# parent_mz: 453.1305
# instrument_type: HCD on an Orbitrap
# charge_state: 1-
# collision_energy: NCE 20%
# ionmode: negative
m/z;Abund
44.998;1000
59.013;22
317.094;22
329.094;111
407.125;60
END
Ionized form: [M+HCOO]-. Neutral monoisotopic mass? 408.1340. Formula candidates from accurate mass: C14H30ClO9P (+1.7 ppm), C25H19F3O2 (-3.5 ppm), C21H25ClO6 (-4.1 ppm); 92 CHNOPSFCl formulas within 5 ppm. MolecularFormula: C21H25ClO6. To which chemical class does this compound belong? Carbohydrates and carbohydrate conjugates. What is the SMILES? CCOc1ccc(Cc2cc(C3OC(CO)C(O)C(O)C3O)ccc2Cl)cc1. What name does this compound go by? Dapagliflozin.
